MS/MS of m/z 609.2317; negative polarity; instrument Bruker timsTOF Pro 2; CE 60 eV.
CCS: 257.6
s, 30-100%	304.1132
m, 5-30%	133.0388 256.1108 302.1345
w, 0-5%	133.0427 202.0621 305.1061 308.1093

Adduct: [2M-H]-
Formula: C15H19N3O2S
Smiles: CSC1CCCC(NC(=O)c2ccc3[nH]c(=O)[nH]c3c2)C1
Name: N-[3-(methylsulfanyl)cyclohexyl]-2-oxo-2,3-dihydro-1H-1,3-benzodiazole-5-carboxamide
